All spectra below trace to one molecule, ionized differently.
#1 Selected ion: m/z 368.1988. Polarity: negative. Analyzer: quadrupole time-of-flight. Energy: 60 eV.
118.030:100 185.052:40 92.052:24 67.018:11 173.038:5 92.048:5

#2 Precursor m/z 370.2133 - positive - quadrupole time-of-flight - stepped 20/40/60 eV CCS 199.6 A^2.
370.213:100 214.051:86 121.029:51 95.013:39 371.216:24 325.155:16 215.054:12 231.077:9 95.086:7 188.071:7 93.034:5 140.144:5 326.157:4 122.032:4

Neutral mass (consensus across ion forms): 369.2061 from 368.1988 as [M-H]-; 369.2060 from 370.2133 as [M+H]+
formula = C21H27N3O3
fragments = from the [M-H]- precursor, 118.030 C7H4NO-; 92.052 C6H6N-; 67.018 C4H3O-
smiles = CN(C)CC1(CNC(=O)c2ccc(NC(=O)c3ccco3)cc2)CCCC1
